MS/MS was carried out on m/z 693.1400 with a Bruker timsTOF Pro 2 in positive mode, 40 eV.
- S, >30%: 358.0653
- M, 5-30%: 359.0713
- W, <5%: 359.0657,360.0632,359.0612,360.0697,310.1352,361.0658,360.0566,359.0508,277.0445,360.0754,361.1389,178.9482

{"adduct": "[2M+Na]+", "formula": "C15H17N3O2S2"}
